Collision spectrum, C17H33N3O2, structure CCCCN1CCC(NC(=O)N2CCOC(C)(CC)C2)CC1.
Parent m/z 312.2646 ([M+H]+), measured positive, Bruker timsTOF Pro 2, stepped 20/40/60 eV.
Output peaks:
peak 70.029 4 | peak 84.081 6 | peak 86.096 2 | peak 87.080 3 | peak 98.097 15 | peak 130.123 2 | peak 138.128 2 | peak 140.144 31 | peak 156.102 4 | peak 183.150 69 | peak 239.175 3 | peak 312.265 100
